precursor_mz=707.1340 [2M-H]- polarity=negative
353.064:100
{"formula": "C15H18N2O4S2", "instrument": "Bruker timsTOF Pro 2", "collision_energy": "20 eV", "ccs": "241.8"}
